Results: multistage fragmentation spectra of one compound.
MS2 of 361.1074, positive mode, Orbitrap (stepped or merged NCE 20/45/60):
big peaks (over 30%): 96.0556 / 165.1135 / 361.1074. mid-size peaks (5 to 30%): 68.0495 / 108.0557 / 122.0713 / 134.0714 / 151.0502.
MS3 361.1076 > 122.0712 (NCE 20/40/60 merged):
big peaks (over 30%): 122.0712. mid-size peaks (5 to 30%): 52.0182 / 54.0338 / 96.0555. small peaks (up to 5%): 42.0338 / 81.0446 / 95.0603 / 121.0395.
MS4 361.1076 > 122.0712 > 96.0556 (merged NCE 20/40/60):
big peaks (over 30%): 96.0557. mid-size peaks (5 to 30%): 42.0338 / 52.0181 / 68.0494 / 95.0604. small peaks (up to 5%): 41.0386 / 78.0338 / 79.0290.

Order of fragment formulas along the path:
C15H17N6O3S+ -(C9H9N3O3S)-> C6H8N3+ -(C2H2)-> C4H6N3+
{"adduct": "[M+H]+", "formula": "C15H16N6O3S", "smiles": "O=c1[nH]c2ccc(S(=O)(=O)N3CCN(c4cccnn4)CC3)cc2[nH]1"}
